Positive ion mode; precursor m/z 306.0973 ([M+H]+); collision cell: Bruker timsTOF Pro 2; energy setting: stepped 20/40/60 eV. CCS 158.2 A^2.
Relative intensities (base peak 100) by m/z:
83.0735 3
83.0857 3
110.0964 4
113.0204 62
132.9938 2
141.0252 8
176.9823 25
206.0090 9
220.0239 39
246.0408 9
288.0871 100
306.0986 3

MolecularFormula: C13H17F2NO3S. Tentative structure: CC(O)C1CCCN(S(=O)(=O)c2cc(F)cc(F)c2)C1.
